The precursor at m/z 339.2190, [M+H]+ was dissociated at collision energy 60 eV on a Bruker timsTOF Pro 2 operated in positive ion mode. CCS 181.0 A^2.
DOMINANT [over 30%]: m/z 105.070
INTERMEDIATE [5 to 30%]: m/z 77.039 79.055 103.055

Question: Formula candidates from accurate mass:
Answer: C20H26N4O (+3.1 ppm), C16H31FO6 (+3.7 ppm), C10H24F2N10O (+4.3 ppm), C15H26F4N4 (+7.0 ppm), C17H36ClO2P (-7.2 ppm); 23 CHNOPSFCl formulas within 10 ppm
Question: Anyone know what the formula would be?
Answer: C20H26N4O
Question: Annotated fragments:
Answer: 105.070 C8H9+, 103.055 C8H7+, 79.055 C6H7+, 77.039 C6H5+
Question: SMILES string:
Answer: CCc1ncncc1C(=O)N1CCCN(Cc2ccc(C)cc2)CC1
